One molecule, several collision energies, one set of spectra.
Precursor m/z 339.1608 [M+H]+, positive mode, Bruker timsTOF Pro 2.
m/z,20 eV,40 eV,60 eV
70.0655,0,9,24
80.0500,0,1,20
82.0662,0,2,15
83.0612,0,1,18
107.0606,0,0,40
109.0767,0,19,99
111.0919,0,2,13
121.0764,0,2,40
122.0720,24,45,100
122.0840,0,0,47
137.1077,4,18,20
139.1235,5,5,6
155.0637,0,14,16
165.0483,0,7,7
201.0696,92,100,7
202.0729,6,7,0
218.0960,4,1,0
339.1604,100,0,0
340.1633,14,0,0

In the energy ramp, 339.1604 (C14H23N6O2S+) starts as the base peak and 122.0720 (C6H8N3+) ends as it.
Formula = C14H22N6O2S
Smiles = CCc1nn(C)c(CC)c1S(=O)(=O)NC1CCCn2ncnc21
